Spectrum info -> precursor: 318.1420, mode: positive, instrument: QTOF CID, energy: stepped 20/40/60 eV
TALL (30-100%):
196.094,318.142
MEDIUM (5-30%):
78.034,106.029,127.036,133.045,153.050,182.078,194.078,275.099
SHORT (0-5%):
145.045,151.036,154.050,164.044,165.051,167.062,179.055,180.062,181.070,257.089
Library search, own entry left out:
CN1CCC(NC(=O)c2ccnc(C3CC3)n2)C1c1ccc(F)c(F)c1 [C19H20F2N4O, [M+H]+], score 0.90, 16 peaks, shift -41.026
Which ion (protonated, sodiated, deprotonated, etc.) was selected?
[M+H]+
If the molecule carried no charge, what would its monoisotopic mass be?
317.1340
MolecularFormula:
C17H17F2N3O
Fragmentation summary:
275.099 C15H13F2N2O+; 196.094 C11H12F2N+; 78.034 C5H4N+
Suggested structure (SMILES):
C1(c2ccc(F)c(F)c2)C(NC(=O)c2ccccn2)CCN1C
